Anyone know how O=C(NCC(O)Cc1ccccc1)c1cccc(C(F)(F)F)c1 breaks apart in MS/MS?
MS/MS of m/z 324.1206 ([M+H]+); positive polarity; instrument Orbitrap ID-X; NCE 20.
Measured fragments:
91.0541:4 117.0698:100 173.0210:41 190.0475:8 202.0476:15 218.0779:2 306.1105:95 324.1205:11
